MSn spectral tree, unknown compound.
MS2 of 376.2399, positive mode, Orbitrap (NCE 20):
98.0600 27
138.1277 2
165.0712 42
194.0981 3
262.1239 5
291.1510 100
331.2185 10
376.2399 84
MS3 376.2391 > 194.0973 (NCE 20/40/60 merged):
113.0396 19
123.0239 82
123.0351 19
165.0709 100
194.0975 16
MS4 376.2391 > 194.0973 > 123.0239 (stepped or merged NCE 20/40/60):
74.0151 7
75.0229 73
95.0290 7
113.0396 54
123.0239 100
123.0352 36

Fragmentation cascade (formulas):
C21H31FN3O2+ -(C10H18N2O)-> C11H13FNO+ -(C4H9N)-> C7H4FO+
1. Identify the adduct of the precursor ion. [M+H]+
2. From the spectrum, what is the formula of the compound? C21H30FN3O2
3. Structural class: Organooxygen compounds / Carbonyl compounds
4. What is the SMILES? NC(=O)C1(N2CCCCC2)CCN(CCCC(=O)c2ccc(F)cc2)CC1
5. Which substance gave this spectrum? Pipamperone
